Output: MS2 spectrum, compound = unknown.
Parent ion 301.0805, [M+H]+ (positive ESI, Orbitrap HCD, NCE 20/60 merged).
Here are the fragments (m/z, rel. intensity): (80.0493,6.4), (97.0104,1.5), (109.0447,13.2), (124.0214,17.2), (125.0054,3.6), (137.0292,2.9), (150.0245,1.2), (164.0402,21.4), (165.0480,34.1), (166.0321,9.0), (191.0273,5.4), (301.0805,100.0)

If [M+H]+ is correct, the neutral compound is 301.0805 - 1.0073 = 300.0732 Da.
Formula: C16H13FN2OS, -0.1 ppm, RDBE 11 (one of 25 candidates at 5 ppm).
Fragments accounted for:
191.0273 C9H7N2OS+, loss of C7H7F
165.0480 C8H9N2S+, loss of C8H5FO
164.0402 C8H8N2S+, loss of C8H6FO
109.0447 C7H6F+, loss of C9H8N2OS; fluorobenzyl
The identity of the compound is Cc1nc2ccc(NC(=O)Cc3ccc(F)cc3)cc2s1, formula C16H13FN2OS.
